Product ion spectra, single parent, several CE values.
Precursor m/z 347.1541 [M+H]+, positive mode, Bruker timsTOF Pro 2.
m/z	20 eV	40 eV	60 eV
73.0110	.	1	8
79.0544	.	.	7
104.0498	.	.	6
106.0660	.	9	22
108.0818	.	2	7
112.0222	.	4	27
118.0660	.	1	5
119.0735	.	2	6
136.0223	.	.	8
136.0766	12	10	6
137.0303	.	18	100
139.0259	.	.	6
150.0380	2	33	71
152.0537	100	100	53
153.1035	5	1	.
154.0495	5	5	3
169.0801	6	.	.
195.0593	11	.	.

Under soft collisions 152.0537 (C8H10NS+) leads; under hard collisions 137.0303 (C7H7NS+) leads.
Main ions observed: 195.0593 C9H11N2OS+, 152.0537 C8H10NS+, 150.0380 C8H8NS+, 137.0303 C7H7NS+, 136.0766 C8H10NO+, 112.0222 C5H6NS+, 106.0660 C7H8N+
Determine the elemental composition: C17H22N4O2S
Molecular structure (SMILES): COc1nc(C)ccc1CNC(=O)NC(c1ncc(C)s1)C1CC1
